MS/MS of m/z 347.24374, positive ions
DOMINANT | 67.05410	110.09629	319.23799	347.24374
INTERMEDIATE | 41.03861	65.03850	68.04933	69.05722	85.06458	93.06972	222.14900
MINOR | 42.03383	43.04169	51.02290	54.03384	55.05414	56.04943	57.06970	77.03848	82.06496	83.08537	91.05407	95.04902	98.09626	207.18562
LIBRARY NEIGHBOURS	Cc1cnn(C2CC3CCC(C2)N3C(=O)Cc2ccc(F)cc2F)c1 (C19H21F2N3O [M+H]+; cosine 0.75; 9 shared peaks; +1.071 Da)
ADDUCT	[M+H]+
FORMULA	C19H30N4O2
PRECURSOR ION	C19H31N4O2+
RDBE	7
SMILES	CC(C)(C)c1cn(C2CC3CCC(C2)N3C(=O)C2CCOCC2)nn1
INSTRUMENT	Orbitrap ID-X, MSn scans merged into one pseudo-MS2
COLLISION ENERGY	stepped or merged NCE 20/30/40/60
